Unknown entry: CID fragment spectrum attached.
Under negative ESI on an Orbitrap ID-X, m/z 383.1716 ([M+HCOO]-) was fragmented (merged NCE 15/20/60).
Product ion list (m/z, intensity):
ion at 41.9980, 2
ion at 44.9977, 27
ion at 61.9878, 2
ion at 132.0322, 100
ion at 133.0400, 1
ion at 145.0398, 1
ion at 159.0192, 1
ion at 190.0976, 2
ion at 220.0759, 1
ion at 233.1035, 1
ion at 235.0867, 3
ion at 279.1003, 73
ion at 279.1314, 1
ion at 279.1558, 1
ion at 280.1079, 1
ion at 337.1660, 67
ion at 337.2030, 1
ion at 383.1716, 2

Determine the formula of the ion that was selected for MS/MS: C20H23N4O4-
Note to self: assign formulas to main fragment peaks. 337.1660 C19H21N4O2-, 132.0322 C7H4N2O-
The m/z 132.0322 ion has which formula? C7H4N2O-
Diagnostic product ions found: 41.9980 = cyanate
Formula: C19H22N4O2
RDBE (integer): 11
Detected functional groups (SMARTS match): tertiary amine, urea, benzene ring
SMILES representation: CN(C)Cc1noc2ccc(NC(=O)NCCc3ccccc3)cc12
